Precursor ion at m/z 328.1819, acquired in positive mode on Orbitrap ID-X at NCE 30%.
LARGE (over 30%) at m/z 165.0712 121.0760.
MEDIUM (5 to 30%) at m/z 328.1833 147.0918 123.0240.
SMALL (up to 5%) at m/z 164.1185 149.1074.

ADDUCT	[M+H]+
FORMULA	C19H22FN3O
SMILES	O=C(CCCN1CCN(c2ccccn2)CC1)c1ccc(F)cc1
NAME	Azaperone
